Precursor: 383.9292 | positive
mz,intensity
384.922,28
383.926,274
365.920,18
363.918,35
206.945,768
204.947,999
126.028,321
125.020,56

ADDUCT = [M+H]+
NEUTRAL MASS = 382.9209
FORMULA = C10H8BrF2N3O2S2
FRAGMENTS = 204.947 C7H4BrF2+; 126.028 C7H4F2+; 125.020 C7H3F2+
SMILES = NS(=O)(=O)c1cnc(NCc2cc(F)c(F)cc2Br)s1
INSTRUMENT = Bruker timsTOF Pro 2
COLLISION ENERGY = stepped 20/40/60 eV
CCS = 173.7
